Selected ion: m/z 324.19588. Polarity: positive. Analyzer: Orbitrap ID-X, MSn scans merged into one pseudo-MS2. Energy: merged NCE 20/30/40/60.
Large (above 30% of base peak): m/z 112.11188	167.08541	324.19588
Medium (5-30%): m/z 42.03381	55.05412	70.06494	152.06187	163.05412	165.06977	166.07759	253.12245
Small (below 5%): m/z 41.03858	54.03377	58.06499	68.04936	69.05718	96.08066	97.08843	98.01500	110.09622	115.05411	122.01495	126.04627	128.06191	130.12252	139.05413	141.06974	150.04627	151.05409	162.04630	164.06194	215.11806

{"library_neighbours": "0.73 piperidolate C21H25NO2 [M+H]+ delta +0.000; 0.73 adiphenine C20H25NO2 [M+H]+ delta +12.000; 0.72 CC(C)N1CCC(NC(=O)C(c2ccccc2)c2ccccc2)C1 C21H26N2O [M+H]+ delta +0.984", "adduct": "[M+H]+", "formula": "C21H25NO2", "diagnostic_ions": "70.06494 = pyrrolinium (proline/pyrrolidine immonium)", "rdbe": "10", "smiles": "CC(CN1CCCC1)OC(=O)C(c1ccccc1)c1ccccc1"}
